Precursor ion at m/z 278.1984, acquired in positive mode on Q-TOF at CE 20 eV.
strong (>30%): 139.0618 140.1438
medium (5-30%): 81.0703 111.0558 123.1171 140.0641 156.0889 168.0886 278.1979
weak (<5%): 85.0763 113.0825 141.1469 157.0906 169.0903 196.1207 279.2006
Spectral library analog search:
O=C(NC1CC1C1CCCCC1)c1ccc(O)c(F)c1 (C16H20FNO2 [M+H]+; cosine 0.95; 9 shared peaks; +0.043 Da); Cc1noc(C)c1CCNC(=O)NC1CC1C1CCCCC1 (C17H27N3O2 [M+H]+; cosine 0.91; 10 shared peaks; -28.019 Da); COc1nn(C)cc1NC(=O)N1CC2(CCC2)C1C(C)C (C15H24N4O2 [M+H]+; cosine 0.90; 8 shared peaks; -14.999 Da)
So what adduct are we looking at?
[M+H]+
Empirical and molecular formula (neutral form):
C14H23N5O
Major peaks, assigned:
168.0886 C6H10N5O+, 156.0889 C5H10N5O+, 140.1438 C9H18N+, 139.0618 C5H7N4O+, 123.1171 C9H15+, 111.0558 C5H7N2O+, 85.0763 C4H9N2+, 81.0703 C6H9+
Key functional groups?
urea
Structure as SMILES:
Cc1c(NC(=O)NC2CC2C2CCCCC2)nnn1C
